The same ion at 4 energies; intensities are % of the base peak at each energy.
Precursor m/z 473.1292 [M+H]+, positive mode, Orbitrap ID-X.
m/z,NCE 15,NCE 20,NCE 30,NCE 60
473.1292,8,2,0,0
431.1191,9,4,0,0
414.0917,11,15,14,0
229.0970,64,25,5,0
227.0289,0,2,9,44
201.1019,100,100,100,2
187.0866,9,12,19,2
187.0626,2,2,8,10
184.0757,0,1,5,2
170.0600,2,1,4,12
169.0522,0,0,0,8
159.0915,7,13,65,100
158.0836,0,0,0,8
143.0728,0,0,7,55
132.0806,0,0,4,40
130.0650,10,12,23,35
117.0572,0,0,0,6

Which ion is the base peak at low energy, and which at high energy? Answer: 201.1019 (C12H13N2O+) and 159.0915 (C10H11N2+), respectively.
Q: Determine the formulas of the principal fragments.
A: 414.0917 C20H14F6NO2+, 229.0970 C13H13N2O2+, 227.0289 C9H5F6+, 201.1019 C12H13N2O+, 187.0866 C11H11N2O+, 170.0600 C11H8NO+, 159.0915 C10H11N2+, 143.0728 C10H9N+
Q: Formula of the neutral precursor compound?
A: C22H18F6N2O3
Q: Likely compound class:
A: Carboxylic acids and derivatives / Amino acids, peptides, and analogues
Q: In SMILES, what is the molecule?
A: O=C(OCc1cc(C(F)(F)F)cc(C(F)(F)F)c1)C(Cc1c[nH]c2ccccc12)NC(C)=O
